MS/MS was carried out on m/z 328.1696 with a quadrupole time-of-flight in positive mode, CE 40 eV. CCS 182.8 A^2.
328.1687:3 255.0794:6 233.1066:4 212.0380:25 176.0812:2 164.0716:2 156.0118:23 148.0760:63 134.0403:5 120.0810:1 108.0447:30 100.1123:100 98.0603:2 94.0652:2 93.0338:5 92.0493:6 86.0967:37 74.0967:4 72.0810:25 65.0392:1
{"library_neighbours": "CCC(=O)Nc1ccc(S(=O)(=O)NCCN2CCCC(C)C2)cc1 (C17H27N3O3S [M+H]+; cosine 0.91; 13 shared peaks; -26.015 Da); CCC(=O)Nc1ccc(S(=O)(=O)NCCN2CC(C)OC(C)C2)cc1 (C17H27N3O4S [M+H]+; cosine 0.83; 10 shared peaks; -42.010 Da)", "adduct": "[M+H]+", "neutral_mass": "327.1617", "formula": "C15H25N3O3S", "name": "N-(4-{[2-(diethylamino)ethyl]sulfamoyl}phenyl)propanamide", "smiles": "CCC(=O)Nc1ccc(S(=O)(=O)NCCN(CC)CC)cc1"}
